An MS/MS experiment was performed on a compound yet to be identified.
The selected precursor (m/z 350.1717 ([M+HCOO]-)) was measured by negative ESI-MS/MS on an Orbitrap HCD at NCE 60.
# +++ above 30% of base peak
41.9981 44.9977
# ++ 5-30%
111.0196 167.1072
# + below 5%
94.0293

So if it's [M+HCOO]-, the molecule itself is 350.1717 - 44.9982 = 305.1735 Da.
5 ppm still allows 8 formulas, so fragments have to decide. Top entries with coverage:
C14H25F2N3S -0.7 ppm, 100%
C11H24ClN7O +1.3 ppm, 100%
C16H23N3O3 -1.5 ppm, 100%
C10H24N7O2P +1.9 ppm, 100%
Tie-break: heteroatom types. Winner C16H23N3O3 (-1.5 ppm, RDBE 7); runner-up C14H25F2N3S needs more element kinds.
Main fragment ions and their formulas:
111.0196 C4H3N2O2-, loss of C13H21NO3
94.0293 C5H4NO-, loss of C12H20N2O4
41.9981 CNO-, loss of C16H24N2O4; cyanate
Fragment-to-structure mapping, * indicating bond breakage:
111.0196 *n1ccc(=O)[nH]c1=O
94.0293 *CNC(=O)C1CC1*
Conclusion: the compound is O=C(NCCn1ccc(=O)[nH]c1=O)C1CC1C1CCCCC1, formula C16H23N3O3.
Why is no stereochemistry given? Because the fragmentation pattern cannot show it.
